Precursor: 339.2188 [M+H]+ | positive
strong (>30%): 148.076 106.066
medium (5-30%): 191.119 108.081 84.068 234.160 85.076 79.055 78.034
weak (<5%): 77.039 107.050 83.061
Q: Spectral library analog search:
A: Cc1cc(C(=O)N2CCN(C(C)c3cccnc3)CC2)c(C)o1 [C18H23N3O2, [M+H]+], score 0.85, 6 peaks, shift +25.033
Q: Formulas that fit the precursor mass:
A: C20H26N4O (+2.5 ppm), C19H31ClN2O (-2.9 ppm), C16H32ClFN2O2 (-6.2 ppm); 24 CHNOPSFCl formulas within 10 ppm
Q: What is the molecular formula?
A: C20H26N4O
Q: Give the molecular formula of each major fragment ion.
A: 191.119 C11H15N2O+, 148.076 C9H10NO+, 106.066 C7H8N+
Q: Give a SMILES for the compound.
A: CC(=O)Nc1cccc(CN2CCN(C(C)c3cccnc3)CC2)c1
Q: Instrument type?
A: Bruker timsTOF Pro 2
Q: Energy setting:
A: 40 eV
Q: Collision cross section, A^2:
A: 183.0
